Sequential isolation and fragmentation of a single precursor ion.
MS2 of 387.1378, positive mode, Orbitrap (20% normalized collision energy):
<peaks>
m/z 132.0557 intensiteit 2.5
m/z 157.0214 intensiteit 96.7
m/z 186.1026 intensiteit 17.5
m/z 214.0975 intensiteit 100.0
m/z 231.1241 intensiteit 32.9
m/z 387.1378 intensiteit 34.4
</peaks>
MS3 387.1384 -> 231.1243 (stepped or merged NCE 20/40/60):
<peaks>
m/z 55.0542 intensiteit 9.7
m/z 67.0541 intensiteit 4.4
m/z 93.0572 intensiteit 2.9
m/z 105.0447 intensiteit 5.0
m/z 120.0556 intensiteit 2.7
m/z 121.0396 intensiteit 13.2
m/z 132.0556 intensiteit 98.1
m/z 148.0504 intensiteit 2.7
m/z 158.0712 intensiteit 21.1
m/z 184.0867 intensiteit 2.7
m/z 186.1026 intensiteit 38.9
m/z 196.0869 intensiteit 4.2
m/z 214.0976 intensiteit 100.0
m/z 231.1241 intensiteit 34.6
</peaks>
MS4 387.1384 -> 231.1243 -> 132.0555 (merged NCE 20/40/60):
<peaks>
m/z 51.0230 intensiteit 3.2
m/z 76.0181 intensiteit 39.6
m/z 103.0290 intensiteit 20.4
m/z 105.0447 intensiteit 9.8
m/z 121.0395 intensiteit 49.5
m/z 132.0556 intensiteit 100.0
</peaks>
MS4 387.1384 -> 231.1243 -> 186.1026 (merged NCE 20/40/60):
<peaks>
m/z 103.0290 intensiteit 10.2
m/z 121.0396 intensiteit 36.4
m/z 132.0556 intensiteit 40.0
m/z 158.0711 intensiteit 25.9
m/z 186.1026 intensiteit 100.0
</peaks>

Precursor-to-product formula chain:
C20H21ClFN4O+ -(C8H6ClF)-> C12H15N4O+ -(C5H9NO)-> C7H6N3+
C20H21ClFN4O+ -(C8H6ClF)-> C12H15N4O+ -(CH3NO)-> C11H12N3+
{"adduct": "[M+H]+", "formula": "C20H20ClFN4O", "smiles": "CC(NC(=O)C1CCN(c2ccc(C#N)cn2)CC1)c1ccc(Cl)c(F)c1"}
